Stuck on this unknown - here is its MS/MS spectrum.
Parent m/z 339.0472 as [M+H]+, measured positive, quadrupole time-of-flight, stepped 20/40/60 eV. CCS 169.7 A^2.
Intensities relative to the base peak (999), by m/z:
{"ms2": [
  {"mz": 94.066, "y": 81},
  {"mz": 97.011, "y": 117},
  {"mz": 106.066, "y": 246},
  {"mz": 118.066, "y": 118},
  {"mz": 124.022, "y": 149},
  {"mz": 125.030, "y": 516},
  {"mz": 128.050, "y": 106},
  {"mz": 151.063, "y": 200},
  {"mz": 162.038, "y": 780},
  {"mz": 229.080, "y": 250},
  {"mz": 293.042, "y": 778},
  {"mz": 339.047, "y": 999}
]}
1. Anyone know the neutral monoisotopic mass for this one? 338.0395
2. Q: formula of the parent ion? C14H15N2O4S2+
3. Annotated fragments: 293.042 C13H13N2O2S2+, 125.030 C6H7NS+, 124.022 C6H6NS+, 118.066 C8H8N+, 106.066 C7H8N+, 94.066 C6H8N+
4. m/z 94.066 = C6H8N+
5. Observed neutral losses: CH2O2 (formic acid (or H2O + CO)) to 293.042
6. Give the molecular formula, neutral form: C14H14N2O4S2
7. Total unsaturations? 9
8. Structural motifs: carboxylic acid; aniline nitrogen; sulfonamide; benzene ring; thiazole
9. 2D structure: O=C(O)Cc1cccc(NS(=O)(=O)c2cnc(C3CC3)s2)c1
